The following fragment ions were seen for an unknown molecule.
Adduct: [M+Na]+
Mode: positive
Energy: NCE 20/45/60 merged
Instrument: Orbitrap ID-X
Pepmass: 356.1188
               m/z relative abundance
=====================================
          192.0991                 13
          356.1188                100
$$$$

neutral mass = 333.1300
precursor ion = C14H18F3N3NaO3+
formula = C14H18F3N3O3
smiles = CCOCC(=O)N1CCC(Oc2nccc(C(F)(F)F)n2)CC1
